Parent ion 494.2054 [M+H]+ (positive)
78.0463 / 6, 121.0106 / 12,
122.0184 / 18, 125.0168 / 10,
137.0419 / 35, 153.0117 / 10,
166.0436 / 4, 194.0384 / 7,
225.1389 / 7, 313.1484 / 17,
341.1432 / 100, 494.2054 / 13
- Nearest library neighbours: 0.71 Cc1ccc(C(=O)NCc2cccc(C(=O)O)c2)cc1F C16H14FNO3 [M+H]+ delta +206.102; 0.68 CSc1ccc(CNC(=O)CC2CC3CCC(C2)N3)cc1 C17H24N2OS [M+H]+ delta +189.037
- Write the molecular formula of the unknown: C26H31N5OS2
- Assign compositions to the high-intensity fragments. 341.1432 C18H21N4OS+, 313.1484 C17H21N4S+, 194.0384 C8H8N3OS+, 153.0117 C6H5N2OS+, 137.0419 C8H9S+, 125.0168 C5H5N2S+, 122.0184 C7H6S+, 121.0106 C7H5S+
- What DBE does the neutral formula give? 14
- Structure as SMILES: CSc1ccc(CNC(=O)CSc2nccc(N3CCN(c4cc(C)ccc4C)CC3)n2)cc1
- Instrument: Orbitrap ID-X, MSn scans merged into one pseudo-MS2
- CE: merged NCE 20/30/40/60
